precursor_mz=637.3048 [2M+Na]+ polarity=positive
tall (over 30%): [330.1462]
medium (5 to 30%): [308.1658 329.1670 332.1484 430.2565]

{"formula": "C20H21NO2", "fragments": "330.1462 C20H21NNaO2+", "groups": "amide; phenol; benzene ring", "smiles": "O=C(NCC1(c2ccccc2)CC1)C1CCc2cccc(O)c21", "instrument": "Bruker timsTOF Pro 2", "collision_energy": "20 eV", "ccs": "238.7"}
